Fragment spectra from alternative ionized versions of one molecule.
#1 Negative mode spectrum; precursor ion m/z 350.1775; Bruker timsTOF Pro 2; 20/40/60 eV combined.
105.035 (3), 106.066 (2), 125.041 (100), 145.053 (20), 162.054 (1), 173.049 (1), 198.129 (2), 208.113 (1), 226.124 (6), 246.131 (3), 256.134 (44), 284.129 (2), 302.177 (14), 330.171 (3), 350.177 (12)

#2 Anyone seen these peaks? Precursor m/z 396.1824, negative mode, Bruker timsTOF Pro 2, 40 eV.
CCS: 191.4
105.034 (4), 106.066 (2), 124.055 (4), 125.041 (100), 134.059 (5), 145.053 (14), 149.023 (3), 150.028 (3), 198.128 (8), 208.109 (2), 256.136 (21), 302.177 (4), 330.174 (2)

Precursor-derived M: 351.1848 from 350.1775 as [M-H]-, 351.1842 from 396.1824 as [M+HCOO]-.
Q: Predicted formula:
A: C19H26FNO4
Q: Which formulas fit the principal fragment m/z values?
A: from the [M-H]- precursor, 330.171 C19H24NO4-; 256.134 C16H18NO2-; 226.124 C15H16NO-; 125.041 C7H6FO-
Q: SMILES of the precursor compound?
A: CCOC1CC(NC(=O)COc2cc(C)ccc2F)C12CCOCC2
Q: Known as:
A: N-[(1R,3R)-3-ethoxy-7-oxaspiro[3.5]nonan-1-yl]-2-(2-fluoro-5-methylphenoxy)acetamide
